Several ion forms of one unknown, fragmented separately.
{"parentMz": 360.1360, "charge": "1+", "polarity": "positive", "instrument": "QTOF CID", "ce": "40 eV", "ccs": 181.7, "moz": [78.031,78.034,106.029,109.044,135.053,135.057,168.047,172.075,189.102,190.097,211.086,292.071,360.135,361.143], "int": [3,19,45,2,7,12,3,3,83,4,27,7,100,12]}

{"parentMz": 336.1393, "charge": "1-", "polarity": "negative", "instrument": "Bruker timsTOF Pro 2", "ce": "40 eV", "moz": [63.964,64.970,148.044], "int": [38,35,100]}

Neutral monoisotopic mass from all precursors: 337.1468 from 360.1360 as [M+Na]+, 337.1466 from 336.1393 as [M-H]-.
1. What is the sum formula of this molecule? C16H23N3O3S
2. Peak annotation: from the [M+Na]+ precursor, 189.102 C11H13N2O+; 168.047 C8H10NOS+; 135.057 C7H7N2O+; 106.029 C6H4NO+; 78.034 C5H4N+
3. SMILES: C1(S(=O)(=O)NC2CCCC2)CCCN(C(=O)c2ccccn2)C1
4. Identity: N-cyclopentyl-1-(pyridine-2-carbonyl)piperidine-3-sulfonamide
